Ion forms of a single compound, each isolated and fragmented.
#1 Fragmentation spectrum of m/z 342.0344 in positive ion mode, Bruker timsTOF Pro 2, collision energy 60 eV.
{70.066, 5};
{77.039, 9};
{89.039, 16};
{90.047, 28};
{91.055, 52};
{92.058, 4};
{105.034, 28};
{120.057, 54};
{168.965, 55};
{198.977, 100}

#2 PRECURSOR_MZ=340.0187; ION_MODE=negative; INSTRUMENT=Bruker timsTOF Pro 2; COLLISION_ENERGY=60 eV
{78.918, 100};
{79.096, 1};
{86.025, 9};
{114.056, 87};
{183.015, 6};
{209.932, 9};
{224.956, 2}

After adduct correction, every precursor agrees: 341.0271 from 342.0344 as [M+H]+, 341.0260 from 340.0187 as [M-H]-.
1. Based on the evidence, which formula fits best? C14H16BrNO4
2. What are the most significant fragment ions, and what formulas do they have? from the [M-H]- precursor, 209.932 C8H3BrO2-, 114.056 C5H8NO2-, 86.025 C3H4NO2-, 78.918 Br-
3. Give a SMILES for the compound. COc1ccc(Br)c(CC(=O)N(CC(=O)O)C2CC2)c1
